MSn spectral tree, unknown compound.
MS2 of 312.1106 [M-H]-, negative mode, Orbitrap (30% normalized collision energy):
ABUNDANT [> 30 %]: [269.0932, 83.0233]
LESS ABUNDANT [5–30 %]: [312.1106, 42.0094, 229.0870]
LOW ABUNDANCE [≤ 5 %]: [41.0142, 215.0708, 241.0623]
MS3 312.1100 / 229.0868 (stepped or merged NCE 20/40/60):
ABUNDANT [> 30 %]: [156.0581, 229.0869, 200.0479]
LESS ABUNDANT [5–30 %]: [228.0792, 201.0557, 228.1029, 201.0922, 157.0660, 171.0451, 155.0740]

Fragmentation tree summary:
C15H14N5O3-, minus CHN5 gives C14H13O3-
FORMULA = C15H15N5O3
SMILES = CCOC(=O)c1ccc(-c2ccc(CNc3nn[nH]n3)o2)cc1
